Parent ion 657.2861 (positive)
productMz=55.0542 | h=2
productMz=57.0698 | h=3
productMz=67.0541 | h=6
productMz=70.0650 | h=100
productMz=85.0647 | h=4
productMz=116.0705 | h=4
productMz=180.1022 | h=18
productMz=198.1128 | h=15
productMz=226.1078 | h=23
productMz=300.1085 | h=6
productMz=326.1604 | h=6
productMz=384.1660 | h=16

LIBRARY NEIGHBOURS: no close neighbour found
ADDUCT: [M+H]+
FORMULA: C30H44N2O14
FRAGMENTS: 226.1078 C11H16NO4+, 180.1022 C10H14NO2+, 70.0650 C4H8N+
DIAGNOSTIC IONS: 70.0650 = pyrrolinium (proline/pyrrolidine immonium); 57.0698 = butyl cation
SMILES: O=C(OCOC(=O)C1CCCN1C(=O)CCCCC(=O)N1CCCC1C(=O)OCOC(=O)OC1CCOCC1)OC1CCOCC1
NAME: amyloid P-IN-1
INSTRUMENT: Orbitrap ID-X, MSn scans merged into one pseudo-MS2
COLLISION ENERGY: merged NCE 20/30/40/60
